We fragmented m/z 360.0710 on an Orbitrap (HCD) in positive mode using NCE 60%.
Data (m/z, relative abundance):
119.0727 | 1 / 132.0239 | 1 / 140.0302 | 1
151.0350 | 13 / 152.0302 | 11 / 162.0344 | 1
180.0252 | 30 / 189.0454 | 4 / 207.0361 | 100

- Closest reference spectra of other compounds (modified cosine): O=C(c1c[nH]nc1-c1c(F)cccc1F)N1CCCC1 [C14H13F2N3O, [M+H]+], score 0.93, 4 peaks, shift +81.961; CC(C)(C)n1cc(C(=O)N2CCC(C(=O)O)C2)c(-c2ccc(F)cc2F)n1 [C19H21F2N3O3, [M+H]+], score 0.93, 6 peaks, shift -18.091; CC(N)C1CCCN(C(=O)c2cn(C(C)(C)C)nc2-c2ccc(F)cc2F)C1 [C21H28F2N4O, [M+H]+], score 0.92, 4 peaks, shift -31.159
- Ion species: [M+H-H2O]+
- Neutral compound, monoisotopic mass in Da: 377.0743
- Which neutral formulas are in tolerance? C18H14ClF2N3O2 (+0.1 ppm), C11H19ClF6NO2P (-0.9 ppm), C11H14ClF2N9S (-1.7 ppm); 75 CHNOPSFCl formulas within 5 ppm
- Assigned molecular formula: C18H14ClF2N3O2
- Elemental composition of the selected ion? C18H13ClF2N3O+
- Exercise: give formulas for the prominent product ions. 207.0361 C10H5F2N2O+, 189.0454 C10H6FN2O+
- Putative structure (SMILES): O=C(NCC(O)c1cccc(Cl)c1)c1cn[nH]c1-c1c(F)cccc1F
